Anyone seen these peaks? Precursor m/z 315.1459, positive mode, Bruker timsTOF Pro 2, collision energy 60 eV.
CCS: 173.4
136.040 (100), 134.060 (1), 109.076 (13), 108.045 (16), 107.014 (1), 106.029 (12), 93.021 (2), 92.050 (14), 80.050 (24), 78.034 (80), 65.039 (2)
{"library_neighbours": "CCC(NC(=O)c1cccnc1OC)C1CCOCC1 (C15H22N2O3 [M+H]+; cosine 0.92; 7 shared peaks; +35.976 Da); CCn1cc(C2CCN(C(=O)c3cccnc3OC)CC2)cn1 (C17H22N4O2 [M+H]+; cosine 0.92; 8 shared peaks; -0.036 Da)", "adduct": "[M+H]+", "candidate_formulas": "C10H24Cl2N6O (-0.8 ppm), C15H26Cl2F2 (+2.1 ppm), C16H18N4O3 (+2.3 ppm), C10H20F2N4O5 (-4.9 ppm), C16H18F4N2 (-6.3 ppm); 41 CHNOPSFCl formulas within 10 ppm", "formula": "C16H18N4O3", "smiles": "COc1ncccc1C(=O)N(C)CC(=O)Nc1cccc(C)n1"}
